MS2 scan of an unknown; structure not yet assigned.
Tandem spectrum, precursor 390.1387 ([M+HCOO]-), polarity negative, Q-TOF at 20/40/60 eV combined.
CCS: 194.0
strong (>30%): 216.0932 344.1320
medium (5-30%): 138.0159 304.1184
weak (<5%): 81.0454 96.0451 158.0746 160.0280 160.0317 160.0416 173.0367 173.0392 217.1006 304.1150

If [M+HCOO]- is correct, the neutral compound is 390.1387 - 44.9982 = 345.1405 Da.
Of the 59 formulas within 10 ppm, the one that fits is C17H17F2N5O (+1.1 ppm, RDBE 11).
So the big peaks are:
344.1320 C17H16F2N5O-, loss of formic acid from the adduct (CH2O2)
304.1184 C17H14N5O-, loss of CH4F2O2
216.0932 C12H11FN3-, loss of C6H7FN2O3
138.0159 C7H2F2N-, loss of C11H16N4O3
81.0454 C4H5N2-, loss of C14H13F2N3O3
Observed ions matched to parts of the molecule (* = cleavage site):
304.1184 *c1cc(C#N)cc(*)c1N1CCC(NC(=O)c2cnn(C)c2)CC1
138.0159 *c1c(F)cc(C#N)cc1F
81.0454 *c1cnn(C)c1
Annotated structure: N-[1-(4-cyano-2,6-difluorophenyl)piperidin-4-yl]-1-methyl-1H-pyrazole-4-carboxamide (C17H17F2N5O), Cn1cc(C(=O)NC2CCN(c3c(F)cc(C#N)cc3F)CC2)cn1
Isomers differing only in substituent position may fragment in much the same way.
